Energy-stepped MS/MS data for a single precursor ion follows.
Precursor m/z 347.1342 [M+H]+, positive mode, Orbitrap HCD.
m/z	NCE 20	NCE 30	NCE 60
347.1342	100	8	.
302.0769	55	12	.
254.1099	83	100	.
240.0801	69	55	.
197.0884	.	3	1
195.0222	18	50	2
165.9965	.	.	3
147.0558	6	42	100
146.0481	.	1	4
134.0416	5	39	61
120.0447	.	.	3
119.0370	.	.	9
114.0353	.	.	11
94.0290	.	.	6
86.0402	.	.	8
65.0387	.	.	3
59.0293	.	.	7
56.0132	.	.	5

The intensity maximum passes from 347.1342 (C14H21F2N4O2S+) at low energy to 147.0558 (C8H7N2O+) at high energy.
formula: C14H20F2N4O2S
smiles: CN=S(=O)(c1ccc(NC(=O)N2CCC(F)(F)C2)cc1)N(C)C
